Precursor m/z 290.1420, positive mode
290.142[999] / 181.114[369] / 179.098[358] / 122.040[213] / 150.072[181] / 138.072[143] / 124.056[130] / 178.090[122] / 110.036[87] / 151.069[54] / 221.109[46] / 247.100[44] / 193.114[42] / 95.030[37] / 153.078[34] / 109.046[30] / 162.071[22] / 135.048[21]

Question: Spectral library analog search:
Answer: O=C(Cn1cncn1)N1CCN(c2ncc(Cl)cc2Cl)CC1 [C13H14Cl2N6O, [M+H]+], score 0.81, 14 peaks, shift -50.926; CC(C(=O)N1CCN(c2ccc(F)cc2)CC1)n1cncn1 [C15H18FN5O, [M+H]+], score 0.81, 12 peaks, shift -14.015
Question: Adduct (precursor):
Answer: [M+H]+
Question: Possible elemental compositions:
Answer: C14H16FN5O (+2.9 ppm), C14H24FNS2 (+4.5 ppm), C9H22F2N3O3P (-6.8 ppm), C9H19N7O2S (+9.1 ppm); 20 CHNOPSFCl formulas within 10 ppm
Question: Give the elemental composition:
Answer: C14H16FN5O
Question: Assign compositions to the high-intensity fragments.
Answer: 181.114 C10H14FN2+, 179.098 C10H12FN2+, 150.072 C9H9FN+, 138.072 C8H9FN+, 122.040 C7H5FN+
Question: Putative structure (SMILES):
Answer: C(=O)(Cn1cncn1)N1CCN(c2ccccc2F)CC1
Question: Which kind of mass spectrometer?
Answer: Bruker timsTOF Pro 2
Question: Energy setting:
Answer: stepped 20/40/60 eV
Question: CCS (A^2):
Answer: 174.9
